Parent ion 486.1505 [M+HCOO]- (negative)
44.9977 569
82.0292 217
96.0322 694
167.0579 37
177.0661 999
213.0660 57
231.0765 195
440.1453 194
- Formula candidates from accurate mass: C15H20FN9O6 (+0.5 ppm), C22H23N3O7 (-3.0 ppm), C19H33Cl2NO4S (+3.5 ppm), C11H29Cl2N7O7 (+4.0 ppm); 103 CHNOPSFCl formulas within 5 ppm
- Elemental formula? C22H23N3O7
- Composition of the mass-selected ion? C23H24N3O9-
- Exercise: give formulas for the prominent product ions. 440.1453 C22H22N3O7-, 231.0765 C12H11N2O3-, 177.0661 C9H9N2O2-, 96.0322 C4H4N2O-, 82.0292 C4H4NO-
- Degrees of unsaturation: 13
- Propose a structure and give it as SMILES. n1oc(C)cc1N1CC23C=CC(O2)C(C(=O)Nc2cc(OC)c(OC)c(OC)c2)C3C1=O
- Instrument: Orbitrap ID-X
- CE: NCE 20%
